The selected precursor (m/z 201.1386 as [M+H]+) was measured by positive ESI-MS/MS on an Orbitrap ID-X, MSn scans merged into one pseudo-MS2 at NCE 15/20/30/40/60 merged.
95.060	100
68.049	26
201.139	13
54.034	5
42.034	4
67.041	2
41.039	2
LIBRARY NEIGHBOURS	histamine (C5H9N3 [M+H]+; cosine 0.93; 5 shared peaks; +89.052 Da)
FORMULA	C13H16N2
CLASS	Benzenoids > Benzene and substituted derivatives > Xylenes
GROUPS	benzene ring, imidazole
SMILES	Cc1cccc(C(C)c2cnc[nH]2)c1C
